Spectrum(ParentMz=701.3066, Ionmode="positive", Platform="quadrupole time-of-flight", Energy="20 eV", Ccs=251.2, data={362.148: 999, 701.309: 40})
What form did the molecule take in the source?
[2M+Na]+
Which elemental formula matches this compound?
C19H21N3O3
Peak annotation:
362.148 C19H21N3NaO3+
